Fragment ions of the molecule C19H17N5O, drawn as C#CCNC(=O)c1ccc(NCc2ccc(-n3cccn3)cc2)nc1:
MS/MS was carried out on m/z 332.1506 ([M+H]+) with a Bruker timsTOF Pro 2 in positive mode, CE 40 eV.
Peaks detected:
mz	103.0545	127.0551	128.0625	130.0656	157.0767
Int.	2.8	4.4	7.4	9.9	100.0
ion	-	-	-	-	C10H9N2+
Collision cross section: 189.1
